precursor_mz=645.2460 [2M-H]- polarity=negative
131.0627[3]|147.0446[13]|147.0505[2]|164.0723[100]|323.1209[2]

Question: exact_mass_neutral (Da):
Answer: 323.1270
Question: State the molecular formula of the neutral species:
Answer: C18H17N3O3
Question: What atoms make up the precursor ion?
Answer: C36H33N6O6-
Question: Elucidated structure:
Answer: c1(CC(=O)NC(Cc2ccccc2)C(=O)O)cn2ccccc2n1
Question: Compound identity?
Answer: (2R)-2-(2-{imidazo[1,2-a]pyridin-2-yl}acetamido)-3-phenylpropanoic acid
Question: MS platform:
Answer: Bruker timsTOF Pro 2
Question: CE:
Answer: 60 eV
Question: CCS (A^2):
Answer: 238.9
